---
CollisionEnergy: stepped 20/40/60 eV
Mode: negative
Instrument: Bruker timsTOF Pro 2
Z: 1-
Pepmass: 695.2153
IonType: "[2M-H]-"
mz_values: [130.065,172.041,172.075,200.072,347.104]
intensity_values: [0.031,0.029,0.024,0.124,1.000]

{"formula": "C20H16N2O4", "smiles": "c1ccc2c(c1)CC(C(=O)O)N(C(=O)c1cc(-c3ccccc3)no1)C2"}
